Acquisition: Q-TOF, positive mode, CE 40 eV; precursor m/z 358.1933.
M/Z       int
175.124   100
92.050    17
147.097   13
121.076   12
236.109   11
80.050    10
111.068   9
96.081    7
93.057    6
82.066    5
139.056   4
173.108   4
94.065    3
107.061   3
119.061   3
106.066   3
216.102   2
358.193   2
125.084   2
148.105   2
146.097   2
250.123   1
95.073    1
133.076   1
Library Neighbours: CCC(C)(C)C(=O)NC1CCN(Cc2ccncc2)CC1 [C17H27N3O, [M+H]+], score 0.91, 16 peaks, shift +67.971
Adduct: [M+H]+
Formula: C20H24FN3O2
Precursor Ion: C20H25FN3O2+
Fragments: 236.109 C13H15FNO2+, 175.124 C11H15N2+, 121.076 C7H9N2+, 111.068 C6H9NO+, 92.050 C6H6N+
Rdbe: 10
Smiles: Cc1ccc(F)c(OCC(=O)NC2CCN(Cc3ccncc3)CC2)c1
